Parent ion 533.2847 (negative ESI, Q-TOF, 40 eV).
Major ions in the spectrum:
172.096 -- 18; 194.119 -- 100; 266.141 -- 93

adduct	[2M-H]-
formula	C14H21NO4
fragments	266.141 C14H20NO4-, 194.119 C11H16NO2-
smiles	O=C(O)CCN(C(=O)C1CC=CC1)C1CCOCC1
